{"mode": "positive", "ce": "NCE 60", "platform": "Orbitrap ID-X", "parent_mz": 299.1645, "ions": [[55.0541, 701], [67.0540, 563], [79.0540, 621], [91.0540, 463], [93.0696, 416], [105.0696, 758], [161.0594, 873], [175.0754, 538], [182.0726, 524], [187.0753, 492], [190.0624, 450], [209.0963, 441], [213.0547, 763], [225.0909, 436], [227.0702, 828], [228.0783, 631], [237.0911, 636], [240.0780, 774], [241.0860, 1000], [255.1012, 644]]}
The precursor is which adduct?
[M+H-H2O]+
Possible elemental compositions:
C10H26FN4O4P (+0.7 ppm), C19H24O4 (+1.0 ppm), C17H26F2OS (+1.7 ppm), C10H18F2N10 (-1.9 ppm), C20H20N4 (-3.2 ppm); 14 CHNOPSFCl formulas within 5 ppm
Identify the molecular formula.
C19H24O4
Which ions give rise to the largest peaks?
255.1012 C16H15O3+, 241.0860 C15H13O3+, 240.0780 C15H12O3+, 227.0702 C14H11O3+, 213.0547 C13H9O3+, 161.0594 C10H9O2+, 105.0696 C8H9+, 55.0541 C4H7+
Determine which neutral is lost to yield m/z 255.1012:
C3H8
From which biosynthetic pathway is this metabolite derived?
Polyketides; Aromatic polyketides
State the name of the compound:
6-[(3E,5E,7S)-5,7-dimethyl-2-oxonona-3,5-dienyl]-2,4-dihydroxy-3-methylbenzaldehyde
2D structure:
CCC(C)C=C(C)C=CC(=O)Cc1cc(O)c(C)c(O)c1C=O
